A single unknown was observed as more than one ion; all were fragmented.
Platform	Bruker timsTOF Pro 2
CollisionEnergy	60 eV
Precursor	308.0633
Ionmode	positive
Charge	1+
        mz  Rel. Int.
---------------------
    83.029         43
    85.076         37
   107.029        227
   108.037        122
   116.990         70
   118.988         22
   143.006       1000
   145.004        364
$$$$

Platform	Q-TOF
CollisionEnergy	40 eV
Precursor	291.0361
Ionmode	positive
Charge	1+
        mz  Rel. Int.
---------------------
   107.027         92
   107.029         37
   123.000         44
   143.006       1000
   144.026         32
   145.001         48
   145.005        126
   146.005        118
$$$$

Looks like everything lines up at 307.0560 from 308.0633 as [M+H]+; 307.0554 from 291.0361 as [M+H-NH3]+ neutral.
Neutral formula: C11H15ClFN3O2S
MS2 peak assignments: from the [M+H]+ precursor, 143.006 C7H5ClF+; 108.037 C7H5F+; 107.029 C7H4F+; 85.076 C4H9N2+
Which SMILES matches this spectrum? NS(=O)(=O)N1CCN(Cc2ccc(Cl)c(F)c2)CC1
Give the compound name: 4-[(4-chloro-3-fluorophenyl)methyl]piperazine-1-sulfonamide
